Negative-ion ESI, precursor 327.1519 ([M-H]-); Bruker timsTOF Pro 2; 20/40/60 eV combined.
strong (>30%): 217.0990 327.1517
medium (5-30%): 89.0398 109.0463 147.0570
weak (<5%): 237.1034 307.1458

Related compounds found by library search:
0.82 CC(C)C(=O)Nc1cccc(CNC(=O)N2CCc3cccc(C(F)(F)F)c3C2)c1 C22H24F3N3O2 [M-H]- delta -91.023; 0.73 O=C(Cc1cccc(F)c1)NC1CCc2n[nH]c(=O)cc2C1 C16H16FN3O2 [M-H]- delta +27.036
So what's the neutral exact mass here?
328.1587
Write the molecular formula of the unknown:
C19H21FN2O2
Assign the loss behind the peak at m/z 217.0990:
C7H7F
Best-matching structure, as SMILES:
CCCC(=O)Nc1cccc(NC(=O)c2cccc(C)c2F)c1C
